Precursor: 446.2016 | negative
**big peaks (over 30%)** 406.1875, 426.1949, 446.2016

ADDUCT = [M-H]-
NEUTRAL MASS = 447.2082
FORMULA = C22H27F2N5O3
PRECURSOR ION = C22H26F2N5O3-
RDBE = 11
SMILES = CC(F)(F)c1ccc(Cn2cc(CCNC(=O)C34CCC(C(=O)O)(CC3)CC4)nn2)nc1
INSTRUMENT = Orbitrap ID-X
COLLISION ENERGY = NCE 20
